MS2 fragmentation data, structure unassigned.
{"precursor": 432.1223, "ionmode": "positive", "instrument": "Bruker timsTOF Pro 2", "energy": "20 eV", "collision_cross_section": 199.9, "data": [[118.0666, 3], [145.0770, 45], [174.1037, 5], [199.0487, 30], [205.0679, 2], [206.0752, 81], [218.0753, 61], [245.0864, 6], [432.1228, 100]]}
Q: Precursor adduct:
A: [M+H]+
Q: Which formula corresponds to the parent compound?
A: C19H16F3N7S
Q: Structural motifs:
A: thioether, benzene ring, trifluoromethyl
Q: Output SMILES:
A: c1cc(C(F)(F)F)ccc1-n1nnnc1CSc1nnc(-c2ccccc2C)n1C
